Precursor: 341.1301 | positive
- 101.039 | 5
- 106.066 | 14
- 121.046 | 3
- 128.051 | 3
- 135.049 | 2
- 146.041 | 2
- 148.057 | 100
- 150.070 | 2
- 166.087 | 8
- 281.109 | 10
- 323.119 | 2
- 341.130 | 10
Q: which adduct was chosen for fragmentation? [M+H]+
Monoisotopic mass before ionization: 340.1223
MolecularFormula: C19H17FN2O3
Formula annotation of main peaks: 281.109 C17H14FN2O+; 148.057 C9H7FN+
What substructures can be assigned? carboxylic acid, amide, benzene ring, indole, aryl fluoride
Structure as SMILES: O=C(O)CCc1ccc(NC(=O)Cc2c[nH]c3ccc(F)cc23)cc1
Instrument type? Bruker timsTOF Pro 2
Energy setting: 20/40/60 eV combined
Collision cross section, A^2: 185.8
